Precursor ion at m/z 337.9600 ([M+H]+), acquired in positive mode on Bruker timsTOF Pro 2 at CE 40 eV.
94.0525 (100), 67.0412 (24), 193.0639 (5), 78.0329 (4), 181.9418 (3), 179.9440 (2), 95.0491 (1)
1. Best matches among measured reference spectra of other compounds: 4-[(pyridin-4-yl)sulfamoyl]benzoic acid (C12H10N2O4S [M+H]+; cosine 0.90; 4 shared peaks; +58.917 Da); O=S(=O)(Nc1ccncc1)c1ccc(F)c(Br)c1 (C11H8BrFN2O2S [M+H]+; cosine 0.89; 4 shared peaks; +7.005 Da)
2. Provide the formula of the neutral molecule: C12H8BrN3O2S
3. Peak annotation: 94.0525 C5H6N2+; 78.0329 C5H4N+
4. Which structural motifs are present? nitrile; sulfonamide; benzene ring; pyridine; aryl bromide
5. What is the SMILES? N#Cc1ccc(S(=O)(=O)Nc2ccccn2)cc1Br
